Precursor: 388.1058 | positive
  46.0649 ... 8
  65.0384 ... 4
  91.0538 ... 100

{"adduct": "[M+H]+", "candidate_formulas": "C19H18ClN3O4 (-0.2 ppm), C19H24Cl2FNS (-1.4 ppm), C15H19FN3O6P (-2.7 ppm); 71 CHNOPSFCl formulas within 5 ppm", "formula": "C19H18ClN3O4", "diagnostic_ions": "91.0538 = benzyl/tropylium", "smiles": "C(=O)(OCc1ccccc1)N1CCC2(CC1)OC(=O)Nc1nc(Cl)ccc12", "instrument": "Orbitrap ID-X", "collision_energy": "60% (normalized)"}
